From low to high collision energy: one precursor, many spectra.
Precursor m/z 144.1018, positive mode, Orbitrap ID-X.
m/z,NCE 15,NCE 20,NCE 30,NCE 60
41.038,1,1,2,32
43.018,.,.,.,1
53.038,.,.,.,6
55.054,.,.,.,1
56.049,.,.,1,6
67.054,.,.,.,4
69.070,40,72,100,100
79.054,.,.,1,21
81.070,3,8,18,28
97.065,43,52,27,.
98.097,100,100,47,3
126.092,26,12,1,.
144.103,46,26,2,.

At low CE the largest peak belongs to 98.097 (C6H12N+); by high CE, 69.070 (C5H9+) is largest.
Anyone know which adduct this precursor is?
[M+H]+
Formula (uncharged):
C7H13NO2
Which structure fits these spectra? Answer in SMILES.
C1CCCC1(CN)C(=O)O
